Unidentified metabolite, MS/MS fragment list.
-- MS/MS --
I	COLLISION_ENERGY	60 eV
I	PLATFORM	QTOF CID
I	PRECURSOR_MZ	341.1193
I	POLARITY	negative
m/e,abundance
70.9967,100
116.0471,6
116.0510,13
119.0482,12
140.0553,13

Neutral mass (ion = [M-H]-): 341.1193 + 1.0073 = 342.1266 Da.
Candidate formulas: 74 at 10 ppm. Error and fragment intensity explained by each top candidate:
C16H18N6OS +0.9 ppm, 100%
C13H19FN6O2S -2.5 ppm, 100%
C15H22N2O5S +4.8 ppm, 100%
The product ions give C16H18N6OS and C15H22N2O5S the same support; formula: C16H18N6OS (+0.9 ppm, RDBE 11).
Assign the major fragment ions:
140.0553 C7H10NS-, loss of C9H7N5O
116.0510 C8H6N-, loss of C8H11N5OS
For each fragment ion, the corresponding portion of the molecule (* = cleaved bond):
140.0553 *c1sc(CCC)nc1C
Top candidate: 4-methyl-2-propyl-N-{[4-(1H-1,2,3,4-tetrazol-5-yl)phenyl]methyl}-1,3-thiazole-5-carboxamide, C16H18N6OS, SMILES CCCc1nc(C)c(C(=O)NCc2ccc(-c3nnn[nH]3)cc2)s1
